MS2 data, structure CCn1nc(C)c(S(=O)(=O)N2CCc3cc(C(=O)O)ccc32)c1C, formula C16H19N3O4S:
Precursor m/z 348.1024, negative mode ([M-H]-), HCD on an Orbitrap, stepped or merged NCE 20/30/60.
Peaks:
(95.061 3) "C5H7N2-" / (116.051 25) "C8H6N-" /
(123.093 6) "C7H11N2-" / (132.045 4) "C8H6NO-" /
(133.053 3) "C8H7NO-" / (158.015 2) "C5H6N2O2S-" /
(160.040 10) / (161.048 100) "C9H7NO2-" /
(171.059 3) "C7H11N2OS-" / (186.046 5) "C7H10N2O2S-" /
(187.054 34) "C7H11N2O2S-" / (304.112 20) "C15H18N3O2S-" /
(348.102 56) "C16H18N3O4S-"
